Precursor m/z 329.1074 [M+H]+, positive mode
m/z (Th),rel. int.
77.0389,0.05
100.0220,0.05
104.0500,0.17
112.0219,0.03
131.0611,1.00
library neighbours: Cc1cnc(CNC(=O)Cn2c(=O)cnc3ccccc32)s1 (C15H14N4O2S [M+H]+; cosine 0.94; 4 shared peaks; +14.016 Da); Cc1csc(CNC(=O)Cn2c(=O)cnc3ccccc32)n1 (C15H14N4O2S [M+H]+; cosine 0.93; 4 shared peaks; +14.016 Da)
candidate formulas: C16H16N4O2S (+2.2 ppm), C13H20ClF3N2S (+4.1 ppm), C10H18F2N4O4S (-4.8 ppm), C11H19F6O2P (-7.8 ppm); 73 CHNOPSFCl formulas within 10 ppm
formula: C16H16N4O2S
diagnostic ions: 77.0389 = phenyl
groups: amide, benzene ring, thiazole
smiles: C(=O)(Cn1c(=O)cnc2ccccc21)N(C)Cc1nc(C)cs1
instrument: Bruker timsTOF Pro 2
collision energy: 60 eV
ccs: 170.8
